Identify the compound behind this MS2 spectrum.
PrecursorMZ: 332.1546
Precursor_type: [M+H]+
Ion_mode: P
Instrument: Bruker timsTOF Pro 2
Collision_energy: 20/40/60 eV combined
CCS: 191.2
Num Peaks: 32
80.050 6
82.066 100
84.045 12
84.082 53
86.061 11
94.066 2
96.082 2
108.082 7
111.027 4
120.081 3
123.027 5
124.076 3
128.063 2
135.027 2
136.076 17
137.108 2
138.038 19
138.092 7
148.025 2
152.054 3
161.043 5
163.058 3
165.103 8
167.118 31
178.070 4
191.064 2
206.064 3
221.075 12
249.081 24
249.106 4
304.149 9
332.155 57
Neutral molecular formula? C16H21N5OS
Deduced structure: C1c2ccsc2CCN1C(=O)c1nnn(C2CCNCC2)c1C
